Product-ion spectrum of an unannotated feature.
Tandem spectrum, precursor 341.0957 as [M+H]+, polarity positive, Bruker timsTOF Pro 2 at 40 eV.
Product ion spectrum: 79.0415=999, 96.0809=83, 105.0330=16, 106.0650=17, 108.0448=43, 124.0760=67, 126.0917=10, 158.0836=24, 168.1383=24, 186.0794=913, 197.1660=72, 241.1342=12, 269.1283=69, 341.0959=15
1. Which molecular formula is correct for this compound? C18H16N2O3S
2. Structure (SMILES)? Cc1cccc(S(=O)(=O)Nc2ccc(Oc3ccncc3)cc2)c1
3. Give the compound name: 3-methyl-N-[4-(pyridin-4-yloxy)phenyl]benzene-1-sulfonamide
